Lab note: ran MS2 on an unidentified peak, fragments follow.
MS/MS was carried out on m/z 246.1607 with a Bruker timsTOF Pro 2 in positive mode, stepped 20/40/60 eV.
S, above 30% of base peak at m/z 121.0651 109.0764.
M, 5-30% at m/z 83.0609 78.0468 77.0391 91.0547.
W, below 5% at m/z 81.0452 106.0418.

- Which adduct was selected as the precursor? [M+H]+
- Provide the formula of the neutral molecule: C14H19N3O
- Functional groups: methoxy, secondary amine, benzene ring, imidazole
- Any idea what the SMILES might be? COc1ccc(CNC(C)c2nccn2C)cc1
